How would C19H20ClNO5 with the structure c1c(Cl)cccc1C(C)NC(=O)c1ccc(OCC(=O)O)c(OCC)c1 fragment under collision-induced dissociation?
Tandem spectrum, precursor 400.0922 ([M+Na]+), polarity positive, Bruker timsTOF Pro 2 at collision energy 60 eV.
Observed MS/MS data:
(137.016, 100%)|(192.022, 38%)
(101.040, 15%)|(116.063, 5%)
(138.995, 5%)|(86.061, 3%)
(149.082, 3%)|(125.011, 2%)
(167.132, 2%)
Ion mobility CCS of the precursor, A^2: 207.9
